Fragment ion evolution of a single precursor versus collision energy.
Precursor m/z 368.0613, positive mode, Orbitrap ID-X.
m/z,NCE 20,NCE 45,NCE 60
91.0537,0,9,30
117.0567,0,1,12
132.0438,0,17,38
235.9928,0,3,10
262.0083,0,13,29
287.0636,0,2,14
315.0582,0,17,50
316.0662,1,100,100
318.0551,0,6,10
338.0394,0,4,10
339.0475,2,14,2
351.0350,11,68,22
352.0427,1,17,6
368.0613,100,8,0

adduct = [M+H]+
fragments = 352.0427 C19H13ClN2OS+, 351.0350 C19H12ClN2OS+, 315.0582 C19H11N2OS+, 287.0636 C18H11N2S+, 91.0537 C7H7+
formula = C19H14ClN3OS
smiles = c1ccccc1Cc1nc2scc(-c3ccc(Cl)cc3)c2c(=O)n1N
